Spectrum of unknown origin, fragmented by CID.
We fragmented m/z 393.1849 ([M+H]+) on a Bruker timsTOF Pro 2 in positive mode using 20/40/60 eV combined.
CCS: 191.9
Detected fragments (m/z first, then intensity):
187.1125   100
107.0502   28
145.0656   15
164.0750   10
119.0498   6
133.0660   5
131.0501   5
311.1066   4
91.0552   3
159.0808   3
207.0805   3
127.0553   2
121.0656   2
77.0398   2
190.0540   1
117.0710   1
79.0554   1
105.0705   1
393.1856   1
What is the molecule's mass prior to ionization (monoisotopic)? 392.1770. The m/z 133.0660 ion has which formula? C9H9O+. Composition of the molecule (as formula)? C20H28N2O4S. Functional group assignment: urea; benzene ring. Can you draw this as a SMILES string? CC1CCS(=O)(=O)CCN1C(=O)NC1CC2(CCCC2)Oc2ccccc21.
